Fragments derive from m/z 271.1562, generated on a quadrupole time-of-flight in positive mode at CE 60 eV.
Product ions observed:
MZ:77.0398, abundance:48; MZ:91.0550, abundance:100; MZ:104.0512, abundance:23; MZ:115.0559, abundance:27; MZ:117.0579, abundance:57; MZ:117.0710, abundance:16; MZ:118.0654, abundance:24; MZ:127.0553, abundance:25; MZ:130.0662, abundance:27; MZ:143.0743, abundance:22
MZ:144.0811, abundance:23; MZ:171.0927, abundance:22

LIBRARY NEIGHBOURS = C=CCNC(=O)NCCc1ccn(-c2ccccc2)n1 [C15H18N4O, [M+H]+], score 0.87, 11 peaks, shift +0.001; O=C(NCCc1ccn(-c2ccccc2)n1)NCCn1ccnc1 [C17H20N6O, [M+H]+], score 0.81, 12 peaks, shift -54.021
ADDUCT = [M+H]+
FORMULA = C15H18N4O
GROUPS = urea; benzene ring; pyrazole
SMILES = O=C(NCCc1ccn(-c2ccccc2)n1)NC1CC1
